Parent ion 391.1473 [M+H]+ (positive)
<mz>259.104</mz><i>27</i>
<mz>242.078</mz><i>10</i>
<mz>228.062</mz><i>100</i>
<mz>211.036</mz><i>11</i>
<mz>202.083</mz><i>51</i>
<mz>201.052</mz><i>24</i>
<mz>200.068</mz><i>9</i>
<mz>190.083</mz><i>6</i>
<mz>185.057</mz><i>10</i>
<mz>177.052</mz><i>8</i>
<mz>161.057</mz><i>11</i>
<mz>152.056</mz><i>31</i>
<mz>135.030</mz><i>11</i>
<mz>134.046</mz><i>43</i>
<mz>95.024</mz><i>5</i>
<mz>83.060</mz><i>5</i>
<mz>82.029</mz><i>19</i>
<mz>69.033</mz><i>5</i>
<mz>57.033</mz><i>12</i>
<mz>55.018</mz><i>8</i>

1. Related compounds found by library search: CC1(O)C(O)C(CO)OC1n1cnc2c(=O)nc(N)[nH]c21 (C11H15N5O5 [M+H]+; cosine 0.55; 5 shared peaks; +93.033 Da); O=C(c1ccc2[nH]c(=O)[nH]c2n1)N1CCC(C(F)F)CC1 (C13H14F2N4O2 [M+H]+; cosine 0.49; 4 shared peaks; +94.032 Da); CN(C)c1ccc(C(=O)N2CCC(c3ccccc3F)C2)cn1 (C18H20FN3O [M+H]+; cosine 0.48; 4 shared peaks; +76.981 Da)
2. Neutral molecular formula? C15H18N8O5
3. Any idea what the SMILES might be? CNC(=O)c1cnn(-c2nc(N)c3ncn(C4OC(CO)C(O)C4O)c3n2)c1
4. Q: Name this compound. Regadenoson
5. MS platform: Orbitrap ID-X
6. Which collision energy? NCE 60
